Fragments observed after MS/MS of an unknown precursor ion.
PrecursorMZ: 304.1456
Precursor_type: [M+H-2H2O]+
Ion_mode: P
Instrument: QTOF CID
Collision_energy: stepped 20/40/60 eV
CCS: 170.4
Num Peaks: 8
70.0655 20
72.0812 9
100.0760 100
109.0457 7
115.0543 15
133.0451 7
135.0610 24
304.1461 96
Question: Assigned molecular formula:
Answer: C19H21N3O3
Question: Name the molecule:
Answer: 1-acetyl-N-(4-phenoxypyridin-3-yl)piperidine-4-carboxamide
Question: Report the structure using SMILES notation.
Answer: CC(=O)N1CCC(C(=O)Nc2cnccc2Oc2ccccc2)CC1
